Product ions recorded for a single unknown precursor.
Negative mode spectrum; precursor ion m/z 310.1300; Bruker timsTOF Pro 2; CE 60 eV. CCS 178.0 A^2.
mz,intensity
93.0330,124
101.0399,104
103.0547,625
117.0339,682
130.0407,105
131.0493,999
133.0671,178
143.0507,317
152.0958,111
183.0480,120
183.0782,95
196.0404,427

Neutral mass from [M-H]-: 310.1300 + 1.0073 = 311.1373 Da.
Accurate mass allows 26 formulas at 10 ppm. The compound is C16H17N5O2 (-3.0 ppm, 11 rings plus double bonds).
Fragment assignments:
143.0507 C10H7O-, loss of C6H9N5O
133.0671 C9H9O-, loss of C7H7N5O
131.0493 C9H7O-, loss of C7H9N5O
117.0339 C8H5O-, loss of C8H11N5O
103.0547 C8H7-, loss of C8H9N5O2
These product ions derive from Cc1c(C(=O)N2CCCC(c3nnn[nH]3)C2)oc2ccccc12, molecular formula C16H17N5O2.
